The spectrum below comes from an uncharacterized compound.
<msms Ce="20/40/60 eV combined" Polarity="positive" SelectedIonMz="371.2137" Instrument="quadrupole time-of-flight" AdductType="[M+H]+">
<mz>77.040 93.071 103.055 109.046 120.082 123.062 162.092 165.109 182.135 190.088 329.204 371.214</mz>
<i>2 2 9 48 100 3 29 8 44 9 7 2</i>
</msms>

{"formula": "C22H27FN2O2", "smiles": "CC(=O)NC(Cc1ccccc1)C(=O)NC(Cc1ccc(F)cc1)C(C)C"}
